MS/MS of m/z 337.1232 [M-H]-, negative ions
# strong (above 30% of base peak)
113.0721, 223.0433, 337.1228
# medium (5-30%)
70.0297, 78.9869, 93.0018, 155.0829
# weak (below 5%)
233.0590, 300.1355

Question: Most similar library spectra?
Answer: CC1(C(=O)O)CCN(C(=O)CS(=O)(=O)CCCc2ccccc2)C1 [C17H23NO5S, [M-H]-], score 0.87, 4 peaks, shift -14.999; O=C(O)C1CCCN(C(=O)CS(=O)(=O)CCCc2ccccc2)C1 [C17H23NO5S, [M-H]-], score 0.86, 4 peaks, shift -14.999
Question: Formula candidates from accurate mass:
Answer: C16H22N2O4S (+1.3 ppm), C11H23ClN6O2S (+3.9 ppm), C9H16F6N6O (+4.4 ppm), C8H21ClF2N6O4 (+7.1 ppm), C16H23ClN4S (-8.0 ppm); 65 CHNOPSFCl formulas within 10 ppm
Question: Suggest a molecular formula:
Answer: C16H22N2O4S
Question: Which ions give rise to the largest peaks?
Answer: 223.0433 C11H11O3S-; 113.0721 C5H9N2O-; 93.0018 C2H5O2S-
Question: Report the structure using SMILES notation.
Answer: NC(=O)C1CCN(C(=O)CS(=O)(=O)CCCc2ccccc2)C1
Question: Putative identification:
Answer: 1-[2-(3-phenylpropanesulfonyl)acetyl]pyrrolidine-3-carboxamide
Question: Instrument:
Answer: Bruker timsTOF Pro 2
Question: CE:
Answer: stepped 20/40/60 eV
Question: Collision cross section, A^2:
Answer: 183.6
